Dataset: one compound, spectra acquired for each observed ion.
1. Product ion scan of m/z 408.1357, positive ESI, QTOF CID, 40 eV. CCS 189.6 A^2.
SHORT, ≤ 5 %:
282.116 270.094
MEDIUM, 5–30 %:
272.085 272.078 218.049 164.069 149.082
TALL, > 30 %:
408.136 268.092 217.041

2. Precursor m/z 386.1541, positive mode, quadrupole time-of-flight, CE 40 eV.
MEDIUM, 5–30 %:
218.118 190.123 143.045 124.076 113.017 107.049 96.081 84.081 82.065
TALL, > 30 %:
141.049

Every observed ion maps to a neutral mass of 385.1465 from 408.1357 as [M+Na]+, 385.1468 from 386.1541 as [M+H]+.
Q: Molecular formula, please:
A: C20H23N3O3S
Q: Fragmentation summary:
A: from the [M+H]+ precursor, 218.118 C13H16NO2+, 190.123 C12H16NO+, 141.049 C6H9N2S+, 124.076 C7H10NO+, 107.049 C7H7O+
Q: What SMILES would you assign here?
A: O=C(Nc1nc(C2CC2)cs1)C1CCN(C(=O)COc2ccccc2)CC1
